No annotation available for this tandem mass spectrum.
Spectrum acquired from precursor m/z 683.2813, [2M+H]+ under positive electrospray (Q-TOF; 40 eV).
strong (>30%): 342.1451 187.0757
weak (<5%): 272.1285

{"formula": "C18H19N3O4", "groups": "amide; benzene ring; morpholine; furan", "smiles": "CC(C)c1ccc2occ(C(=O)N3CCOCC3c3ncon3)c2c1"}
